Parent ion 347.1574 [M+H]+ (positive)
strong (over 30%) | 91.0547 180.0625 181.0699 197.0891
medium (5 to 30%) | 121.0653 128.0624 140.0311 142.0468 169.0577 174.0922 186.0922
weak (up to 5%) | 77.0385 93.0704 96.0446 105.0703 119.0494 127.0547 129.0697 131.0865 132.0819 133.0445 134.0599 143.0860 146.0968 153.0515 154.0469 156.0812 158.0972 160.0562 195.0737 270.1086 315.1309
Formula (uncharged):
C19H20F2N2O2
Main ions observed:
197.0891 C10H11F2N2+; 181.0699 C10H9F2N+; 180.0625 C10H8F2N+; 169.0577 C8H7F2N2+; 142.0468 C7H6F2N+; 140.0311 C7H4F2N+; 121.0653 C8H9O+; 91.0547 C7H7+
Anyone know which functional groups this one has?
amide; methoxy; aniline nitrogen; benzene ring; pyrrolidine; aryl fluoride
Predicted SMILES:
COC(C(=O)NC1CCN(c2ccc(F)cc2F)C1)c1ccccc1
Proper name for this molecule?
N-[1-(2,4-difluorophenyl)pyrrolidin-3-yl]-2-methoxy-2-phenylacetamide
Which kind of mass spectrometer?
Bruker timsTOF Pro 2
Collision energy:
40 eV
CCS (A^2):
179.8
